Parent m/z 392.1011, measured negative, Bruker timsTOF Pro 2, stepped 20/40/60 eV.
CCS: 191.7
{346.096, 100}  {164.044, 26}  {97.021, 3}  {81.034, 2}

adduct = [M+HCOO]-
formula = C13H16F3N5OS
precursor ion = C14H17F3N5O3S-
fragments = 346.096 C13H15F3N5OS-, 164.044 C5H5F3N3-
groups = urea; pyrazole; thiazole; trifluoromethyl
smiles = Cc1cnc(C(C)(C)NC(=O)Nc2cnn(CC(F)(F)F)c2)s1
